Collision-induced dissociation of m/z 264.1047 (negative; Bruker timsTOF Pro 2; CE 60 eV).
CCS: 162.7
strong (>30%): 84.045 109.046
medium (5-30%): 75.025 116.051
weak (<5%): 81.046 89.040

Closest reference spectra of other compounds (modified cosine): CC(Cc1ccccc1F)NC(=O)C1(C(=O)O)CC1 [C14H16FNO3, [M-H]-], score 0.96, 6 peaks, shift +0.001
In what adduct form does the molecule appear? [M-H-H2O]-
Identify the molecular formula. C14H21NO3S
What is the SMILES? CN(CC1(O)CCCC1)S(=O)(=O)Cc1ccccc1
